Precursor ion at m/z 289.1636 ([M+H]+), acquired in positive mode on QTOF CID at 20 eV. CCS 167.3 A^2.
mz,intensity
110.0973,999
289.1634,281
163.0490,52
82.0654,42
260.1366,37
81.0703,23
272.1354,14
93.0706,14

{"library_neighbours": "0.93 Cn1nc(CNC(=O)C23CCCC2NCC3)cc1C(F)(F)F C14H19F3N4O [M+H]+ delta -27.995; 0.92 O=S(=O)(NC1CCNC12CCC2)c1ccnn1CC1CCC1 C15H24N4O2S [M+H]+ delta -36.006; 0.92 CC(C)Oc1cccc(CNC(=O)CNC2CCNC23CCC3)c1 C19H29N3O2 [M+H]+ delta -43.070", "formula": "C13H19F3N4", "groups": "secondary amine; pyrrolidine; pyrazole; trifluoromethyl", "smiles": "Cn1nc(C(F)(F)F)cc1CNC1CCNC12CCC2"}
